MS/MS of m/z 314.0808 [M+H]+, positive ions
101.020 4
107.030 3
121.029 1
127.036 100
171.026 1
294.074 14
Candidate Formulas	C10H9F2N7O3 (+0.1 ppm), C20H11NO3 (-1.2 ppm), C15H11F4NO2 (+3.0 ppm); 62 CHNOPSFCl formulas within 10 ppm
Formula	C15H11F4NO2
Smiles	O=C(NCc1ccc(F)cc1F)c1ccccc1OC(F)F
Name	2-(difluoromethoxy)-N-[(2,4-difluorophenyl)methyl]benzamide
Instrument	Bruker timsTOF Pro 2
Collision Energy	stepped 20/40/60 eV
Ccs	163.8
